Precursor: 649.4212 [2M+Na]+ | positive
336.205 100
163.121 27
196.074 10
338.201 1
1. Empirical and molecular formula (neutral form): C19H27N3O
2. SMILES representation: C12CCC(CCN(C(=O)NC3CCCc4ccccc43)C1)N2C
3. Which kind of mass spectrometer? Bruker timsTOF Pro 2
4. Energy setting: stepped 20/40/60 eV
5. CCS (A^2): 251.6
